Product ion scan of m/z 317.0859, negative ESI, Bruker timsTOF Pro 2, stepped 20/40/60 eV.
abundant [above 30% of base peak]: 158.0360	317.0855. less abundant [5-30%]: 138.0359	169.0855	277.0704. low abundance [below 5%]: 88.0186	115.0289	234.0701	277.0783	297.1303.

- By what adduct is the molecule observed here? [M-H]-
- Possible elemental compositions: C12H21F3O2S2 (-1.0 ppm), C17H16ClFN2O (-1.1 ppm), C15H12F2N4O2 (+1.1 ppm), C17H18O4S (+1.9 ppm); 70 CHNOPSFCl formulas within 10 ppm
- Deduce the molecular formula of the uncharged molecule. C15H12F2N4O2
- Write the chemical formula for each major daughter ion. 277.0704 C15H9N4O2-, 158.0360 C8H4N3O-, 138.0359 C7H5FNO-
- What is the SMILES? O=C(Nc1cccc2cn[nH]c12)c1cccc(OCC(F)F)n1
